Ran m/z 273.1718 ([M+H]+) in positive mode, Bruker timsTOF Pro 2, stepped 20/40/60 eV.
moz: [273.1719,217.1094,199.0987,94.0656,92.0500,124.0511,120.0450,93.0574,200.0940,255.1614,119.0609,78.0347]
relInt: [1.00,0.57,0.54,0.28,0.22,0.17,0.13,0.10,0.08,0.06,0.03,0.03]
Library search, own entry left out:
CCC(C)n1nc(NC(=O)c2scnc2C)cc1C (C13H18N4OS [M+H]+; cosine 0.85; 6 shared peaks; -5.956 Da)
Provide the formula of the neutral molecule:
C15H20N4O
Peak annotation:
255.1614 C15H19N4+; 217.1094 C11H13N4O+; 199.0987 C11H11N4+; 124.0511 C5H6N3O+; 120.0450 C7H6NO+; 94.0656 C6H8N+; 93.0574 C6H7N+; 92.0500 C6H6N+
Connectivity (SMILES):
CCC(C)n1nc(NC(=O)c2cncc(C)c2)cc1C
